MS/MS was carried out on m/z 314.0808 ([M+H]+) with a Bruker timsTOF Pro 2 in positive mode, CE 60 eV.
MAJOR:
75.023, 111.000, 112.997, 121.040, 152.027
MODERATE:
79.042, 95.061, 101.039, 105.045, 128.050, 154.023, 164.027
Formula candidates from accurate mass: C15H12ClN5O (+1.6 ppm), C15H14F3NOS (-4.1 ppm), C13H16NO6P (+6.4 ppm), C9H16ClF4NO4 (+10.0 ppm); 62 CHNOPSFCl formulas within 10 ppm. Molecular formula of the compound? C15H12ClN5O. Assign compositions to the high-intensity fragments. 121.040 C6H5N2O+, 111.000 C6H4Cl+, 75.023 C6H3+. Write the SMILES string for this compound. Cc1c(C(=O)Nc2ccncc2)nnn1-c1ccccc1Cl.
